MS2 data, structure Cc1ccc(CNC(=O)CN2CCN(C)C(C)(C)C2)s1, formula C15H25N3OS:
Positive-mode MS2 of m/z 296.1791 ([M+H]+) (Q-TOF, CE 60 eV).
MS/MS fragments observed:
67.0547 59 C5H7+
77.0389 173
78.0468 137 C6H6+
84.0812 32 C5H10N+
98.0970 50 C6H12N+
111.0268 999 C6H7S+
Collision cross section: 172.6
